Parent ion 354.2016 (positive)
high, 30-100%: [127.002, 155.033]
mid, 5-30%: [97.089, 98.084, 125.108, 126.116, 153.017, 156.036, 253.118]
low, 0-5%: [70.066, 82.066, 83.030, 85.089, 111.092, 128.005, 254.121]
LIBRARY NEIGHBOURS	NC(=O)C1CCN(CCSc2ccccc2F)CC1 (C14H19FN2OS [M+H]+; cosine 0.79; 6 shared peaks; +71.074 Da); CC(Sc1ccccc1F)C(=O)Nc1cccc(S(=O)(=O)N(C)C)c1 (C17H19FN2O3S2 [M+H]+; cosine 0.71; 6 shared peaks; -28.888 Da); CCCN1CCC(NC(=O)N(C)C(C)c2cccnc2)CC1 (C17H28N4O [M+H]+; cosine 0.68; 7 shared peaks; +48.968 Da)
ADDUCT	[M+H]+
FORMULA	C18H28FN3OS
FRAGMENTS	253.118 C13H18FN2S+, 155.033 C8H8FS+, 153.017 C8H6FS+, 127.002 C6H4FS+, 126.116 C7H14N2+
RDBE	6
GROUPS	amide; tertiary amine; thioether; benzene ring; piperazine; aryl fluoride
SMILES	CC(C)(C)NC(=O)CN1CCN(CCSc2ccc(F)cc2)CC1
INSTRUMENT	Bruker timsTOF Pro 2
COLLISION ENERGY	40 eV
CCS	187.2
